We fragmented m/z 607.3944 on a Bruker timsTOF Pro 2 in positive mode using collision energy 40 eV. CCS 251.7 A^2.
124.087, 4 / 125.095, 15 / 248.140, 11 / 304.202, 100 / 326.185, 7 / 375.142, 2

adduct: [2M+H]+
neutral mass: 303.1947
formula: C17H25N3O2
fragments: 304.202 C17H26N3O2+, 248.140 C13H18N3O2+, 124.087 C6H10N3+
groups: methoxy, benzene ring
smiles: CCn1c(C)nnc1COc1ccc(OC)cc1C(C)(C)C
name: 3-[(2-tert-butyl-4-methoxyphenoxy)methyl]-4-ethyl-5-methyl-4H-1,2,4-triazole
